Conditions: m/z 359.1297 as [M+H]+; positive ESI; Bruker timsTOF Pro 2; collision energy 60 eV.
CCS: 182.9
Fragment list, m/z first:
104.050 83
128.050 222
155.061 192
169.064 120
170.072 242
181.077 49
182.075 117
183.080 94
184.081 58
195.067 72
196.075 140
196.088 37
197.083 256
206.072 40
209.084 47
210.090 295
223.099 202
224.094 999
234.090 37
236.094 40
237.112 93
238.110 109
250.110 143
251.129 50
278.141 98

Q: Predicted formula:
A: C16H18N6O2S
Q: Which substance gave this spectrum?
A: 1-{5-phenyl-[1,2,4]triazolo[1,5-a]pyrimidin-7-yl}piperidine-4-sulfonamide
Q: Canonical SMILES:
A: NS(=O)(=O)C1CCN(c2cc(-c3ccccc3)nc3ncnn23)CC1
